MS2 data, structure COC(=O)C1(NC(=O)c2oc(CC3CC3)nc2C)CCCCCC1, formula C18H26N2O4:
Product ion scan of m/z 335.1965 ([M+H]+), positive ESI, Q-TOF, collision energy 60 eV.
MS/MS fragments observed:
MZ=67.054|INT=0.31 C5H7+
MZ=68.050|INT=0.58 C4H6N+
MZ=82.029|INT=0.19 C4H4NO+
MZ=82.065|INT=0.45 C5H8N+
MZ=91.054|INT=0.19 C7H7+
MZ=93.057|INT=0.22 C6H7N+
MZ=94.065|INT=0.19 C6H8N+
MZ=95.086|INT=0.76 C7H11+
MZ=96.044|INT=0.38 C5H6NO+
MZ=97.052|INT=1.00 C5H7NO+
MZ=108.081|INT=0.42 C7H10N+
MZ=112.112|INT=0.53 C7H14N+
MZ=123.069|INT=0.26 C7H9NO+
MZ=136.076|INT=0.22 C8H10NO+
MZ=140.058|INT=0.31 C6H8N2O2+
MZ=164.072|INT=0.23 C9H10NO2+
